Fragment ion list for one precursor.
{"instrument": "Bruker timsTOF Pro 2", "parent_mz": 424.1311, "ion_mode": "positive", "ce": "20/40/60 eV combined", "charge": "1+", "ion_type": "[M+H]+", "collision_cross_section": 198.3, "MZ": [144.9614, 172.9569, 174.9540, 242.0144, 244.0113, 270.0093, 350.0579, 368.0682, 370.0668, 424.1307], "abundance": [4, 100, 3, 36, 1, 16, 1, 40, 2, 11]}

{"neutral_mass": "423.1229", "precursor_ion": "C19H24Cl2N5O2+", "fragments": "368.0682 C15H16Cl2N5O2+, 242.0144 C11H10Cl2NO+, 172.9569 C7H3Cl2O+", "neutral_losses": "C4H8 (butene) to 368.0682", "formula": "C19H23Cl2N5O2", "rdbe": "10", "groups": "amide, benzene ring, pyrrolidine, aryl chloride", "smiles": "CC(C)(C)n1ncnc1CNC(=O)C1CCCN1C(=O)c1cc(Cl)ccc1Cl", "name": "N-[(1-tert-butyl-1H-1,2,4-triazol-5-yl)methyl]-1-(2,5-dichlorobenzoyl)pyrrolidine-2-carboxamide"}
